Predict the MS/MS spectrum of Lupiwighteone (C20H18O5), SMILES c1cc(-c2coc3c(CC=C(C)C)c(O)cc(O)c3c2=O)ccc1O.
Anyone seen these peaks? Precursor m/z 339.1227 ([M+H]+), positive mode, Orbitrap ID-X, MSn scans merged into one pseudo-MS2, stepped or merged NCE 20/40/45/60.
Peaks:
79.0177   69%,
157.0647   6%,
185.0597   4% <C12H9O2+>,
213.0547   6% <C13H9O3+>,
241.0496   11% <C14H9O4+>,
259.0601   11%,
283.0602   100% <C16H11O5+>,
339.1226   55% <C20H19O5+>
